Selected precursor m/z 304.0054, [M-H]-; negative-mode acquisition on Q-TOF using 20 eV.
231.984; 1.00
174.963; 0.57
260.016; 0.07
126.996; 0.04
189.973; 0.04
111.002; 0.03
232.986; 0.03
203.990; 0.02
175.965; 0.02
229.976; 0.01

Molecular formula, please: C11H12ClNO5S. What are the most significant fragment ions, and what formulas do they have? 260.016 C10H11ClNO3S-; 231.984 C8H7ClNO3S-; 189.973 C6H5ClNO2S-; 174.963 C6H4ClO2S-; 126.996 C6H4ClO-. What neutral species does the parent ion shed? CO2 (carbon dioxide) to 260.016. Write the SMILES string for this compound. O=C(O)c1ccc(S(=O)(=O)N2CCC2CO)cc1Cl.
